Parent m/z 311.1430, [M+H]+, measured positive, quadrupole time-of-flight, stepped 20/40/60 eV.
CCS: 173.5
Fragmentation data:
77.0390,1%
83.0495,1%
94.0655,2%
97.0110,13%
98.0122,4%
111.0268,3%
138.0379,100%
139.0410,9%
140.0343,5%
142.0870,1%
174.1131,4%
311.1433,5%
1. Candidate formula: C15H22N2O3S
2. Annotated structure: COC(=O)CN(Cc1nc2c(s1)CCC2)C1CCOCC1
